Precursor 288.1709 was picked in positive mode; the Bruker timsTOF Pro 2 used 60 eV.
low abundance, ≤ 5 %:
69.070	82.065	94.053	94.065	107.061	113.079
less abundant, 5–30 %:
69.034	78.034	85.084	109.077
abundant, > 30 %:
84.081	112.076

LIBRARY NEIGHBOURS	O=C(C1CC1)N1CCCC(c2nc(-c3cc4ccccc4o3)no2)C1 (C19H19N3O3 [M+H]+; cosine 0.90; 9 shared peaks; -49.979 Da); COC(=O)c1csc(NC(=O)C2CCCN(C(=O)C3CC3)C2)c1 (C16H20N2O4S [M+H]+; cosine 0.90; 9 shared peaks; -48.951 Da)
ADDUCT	[M+H]+
CANDIDATE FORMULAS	C16H21N3O2 (+0.9 ppm), C9H21N9S (-1.5 ppm), C11H22ClN7 (+3.8 ppm), C10H23F2N3O4 (-7.1 ppm); 14 CHNOPSFCl formulas within 10 ppm
FORMULA	C16H21N3O2
FRAGMENTS	112.076 C6H10NO+, 109.077 C6H9N2+, 84.081 C5H10N+
DIAGNOSTIC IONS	84.081 = tetrahydropyridinium (piperidine type)
RDBE	8
SMILES	CN(C(=O)C1CCCN(C(=O)C2CC2)C1)c1ccccn1
